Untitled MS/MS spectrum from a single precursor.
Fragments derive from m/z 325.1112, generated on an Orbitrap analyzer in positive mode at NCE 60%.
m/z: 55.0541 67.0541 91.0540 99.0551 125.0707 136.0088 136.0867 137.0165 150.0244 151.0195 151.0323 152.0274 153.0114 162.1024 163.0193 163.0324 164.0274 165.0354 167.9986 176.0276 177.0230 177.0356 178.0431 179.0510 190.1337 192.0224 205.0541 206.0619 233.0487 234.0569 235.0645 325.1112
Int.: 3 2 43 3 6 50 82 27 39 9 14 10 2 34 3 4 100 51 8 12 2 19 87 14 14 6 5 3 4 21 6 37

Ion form [M+H]+; neutral M computed as 325.1112 - 1.0073 = 324.1039.
Formula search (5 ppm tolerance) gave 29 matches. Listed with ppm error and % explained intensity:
C17H16N4OS -1.7 ppm, 99%
C11H15F3N4O4 -1.9 ppm, 78%
C12H16F4N4S +2.3 ppm, 89%
C10H13FN10S +3.0 ppm, 90%
C13H19ClF2N2O3 -4.0 ppm, 77%
C17H16N4OS accounts for m/z 99.0551 as C4H7N2O+, something the runner-up C10H13FN10S cannot do.
The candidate C17H16N4OS wins on explained fragment intensity; error -1.7 ppm, RDBE 12.
Major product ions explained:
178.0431 C8H8N3S+, loss of C9H9NO
165.0354 C7H7N3S+, loss of C10H10NO
164.0274 C7H6N3S+, loss of C10H11NO
136.0088 C6H4N2S+, loss of C11H13N2O
91.0540 C7H7+, loss of C10H10N4OS; benzyl/tropylium
Substructure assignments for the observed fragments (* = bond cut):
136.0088 *c1ncnc2ccsc12
91.0540 *Cc1ccccc1
It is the C17H16N4OS compound drawn as O=C1CN(c2ncnc3ccsc23)CCN1Cc1ccccc1.
